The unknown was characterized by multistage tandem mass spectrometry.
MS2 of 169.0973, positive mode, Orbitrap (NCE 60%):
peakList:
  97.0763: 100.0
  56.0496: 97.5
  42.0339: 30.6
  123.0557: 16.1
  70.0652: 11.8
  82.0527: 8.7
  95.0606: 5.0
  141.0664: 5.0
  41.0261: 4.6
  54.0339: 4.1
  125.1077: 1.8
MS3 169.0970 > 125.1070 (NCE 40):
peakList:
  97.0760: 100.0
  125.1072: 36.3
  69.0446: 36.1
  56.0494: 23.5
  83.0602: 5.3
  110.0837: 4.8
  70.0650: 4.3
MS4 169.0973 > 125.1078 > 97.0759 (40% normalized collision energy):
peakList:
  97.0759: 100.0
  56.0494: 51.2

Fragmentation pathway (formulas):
C8H13N2O2+ -(CO2)-> C7H13N2+ -(C2H4)-> C5H9N2+
- Adduct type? [M+H]+
- Best-fit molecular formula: C8H12N2O2
- Any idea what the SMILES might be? CCn1nc(C)c(C(=O)O)c1C
